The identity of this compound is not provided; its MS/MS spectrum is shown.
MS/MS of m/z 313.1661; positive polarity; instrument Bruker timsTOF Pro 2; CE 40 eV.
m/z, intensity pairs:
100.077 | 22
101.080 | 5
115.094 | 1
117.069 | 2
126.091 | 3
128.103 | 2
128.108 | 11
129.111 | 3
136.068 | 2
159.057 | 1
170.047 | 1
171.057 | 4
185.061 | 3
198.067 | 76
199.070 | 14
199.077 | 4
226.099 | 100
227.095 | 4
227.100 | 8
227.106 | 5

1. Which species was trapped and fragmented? [M+H]+
2. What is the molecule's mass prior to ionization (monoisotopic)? 312.1586
3. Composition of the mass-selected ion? C17H21N4O2+
4. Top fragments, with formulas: 226.099 C13H12N3O+, 198.067 C11H8N3O+, 100.077 C5H10NO+
5. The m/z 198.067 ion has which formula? C11H8N3O+
6. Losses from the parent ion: C4H9NO (morpholine) to 226.099
7. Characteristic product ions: 100.077 = methylene-morpholinium
8. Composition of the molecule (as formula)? C17H20N4O2
9. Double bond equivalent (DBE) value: 10
10. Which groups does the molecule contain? tertiary amine; aniline nitrogen; benzene ring; morpholine; furan; pyrimidine
11. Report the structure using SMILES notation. c1ccc2c(c1)oc1c(NCCCN3CCOCC3)ncnc12
